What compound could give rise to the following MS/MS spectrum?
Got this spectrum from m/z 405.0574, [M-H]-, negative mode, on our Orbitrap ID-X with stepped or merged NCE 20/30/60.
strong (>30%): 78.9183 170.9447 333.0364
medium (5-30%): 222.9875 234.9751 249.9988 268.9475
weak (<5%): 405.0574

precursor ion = C17H18BrN4O3-
formula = C17H19BrN4O3
smiles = CC(Oc1ccc(Br)cc1)C(=O)Nc1cnn(CC(=O)NC2CC2)c1
